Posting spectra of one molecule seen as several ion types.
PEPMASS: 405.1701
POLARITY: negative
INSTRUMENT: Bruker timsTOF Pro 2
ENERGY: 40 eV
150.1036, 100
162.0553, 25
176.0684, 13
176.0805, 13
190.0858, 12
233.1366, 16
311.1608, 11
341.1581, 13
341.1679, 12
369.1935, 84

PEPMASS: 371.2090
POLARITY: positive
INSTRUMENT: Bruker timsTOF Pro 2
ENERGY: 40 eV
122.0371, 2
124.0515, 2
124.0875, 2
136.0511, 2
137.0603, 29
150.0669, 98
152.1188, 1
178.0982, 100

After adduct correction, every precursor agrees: 370.2007 from 405.1701 as [M+Cl]-, 370.2017 from 371.2090 as [M+H]+.
Q: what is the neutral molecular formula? C20H26N4O3. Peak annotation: from the [M+H]+ precursor, 178.0982 C9H12N3O+, 150.0669 C7H8N3O+, 137.0603 C8H9O2+. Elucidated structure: COc1cc(CN(C(=O)Nc2cc(C3CCC3)nn2C)C2CC2)ccc1O.
